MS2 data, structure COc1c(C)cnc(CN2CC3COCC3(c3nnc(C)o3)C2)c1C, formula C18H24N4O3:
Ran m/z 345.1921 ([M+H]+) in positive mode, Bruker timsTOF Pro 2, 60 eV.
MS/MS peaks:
Minor (below 5%): 65.0396 [C5H5+] 80.0502 [C5H6N+] 92.0498 [C6H6N+] 94.0657 [C6H8N+] 103.0548 [C8H7+] 108.0447 [C6H6NO+] 118.0658 [C8H8N+] 123.0684 137.0778 165.0664 [C8H9N2O2+]. Moderate (5-30%): 79.0551 [C6H7+] 94.0417 135.0641 136.0760 [C8H10NO+] 138.0919 [C8H12NO+] 150.0920 [C9H12NO+]. Major (above 30% of base peak): 77.0394 [C6H5+] 91.0547 [C7H7+] 93.0704 120.0813 [C8H10N+].
